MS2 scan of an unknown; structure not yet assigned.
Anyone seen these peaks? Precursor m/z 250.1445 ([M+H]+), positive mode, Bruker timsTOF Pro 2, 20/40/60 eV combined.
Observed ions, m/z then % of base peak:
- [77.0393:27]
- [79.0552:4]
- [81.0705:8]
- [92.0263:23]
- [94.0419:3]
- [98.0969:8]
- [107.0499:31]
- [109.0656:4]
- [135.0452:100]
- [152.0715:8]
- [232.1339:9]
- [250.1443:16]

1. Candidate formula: C14H19NO3
2. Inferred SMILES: COc1cccc(C(=O)NC2CCCC2CO)c1
